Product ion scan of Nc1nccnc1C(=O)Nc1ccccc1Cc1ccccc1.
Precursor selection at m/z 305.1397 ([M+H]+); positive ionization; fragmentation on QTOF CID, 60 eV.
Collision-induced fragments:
# ProductMz|I(rel)
67.0293|8
91.0546|33
94.0405|100
106.0656|11
152.0632|20
165.0709|39
180.0818|6
190.0671|7
191.0727|5
192.0816|9
193.0892|19
216.0815|7
218.0853|6
242.0842|6
269.0951|5
